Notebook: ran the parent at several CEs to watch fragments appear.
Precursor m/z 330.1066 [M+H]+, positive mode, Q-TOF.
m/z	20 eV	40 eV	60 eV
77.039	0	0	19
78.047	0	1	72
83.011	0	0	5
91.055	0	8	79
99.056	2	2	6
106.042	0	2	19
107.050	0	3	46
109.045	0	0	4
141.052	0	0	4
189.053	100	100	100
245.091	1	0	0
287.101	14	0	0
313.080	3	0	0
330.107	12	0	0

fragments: 189.053 C9H8F3O+
formula: C14H14F3N3O3
smiles: Cc1cc(NC(=O)NCc2cccc(OCC(F)(F)F)c2)no1
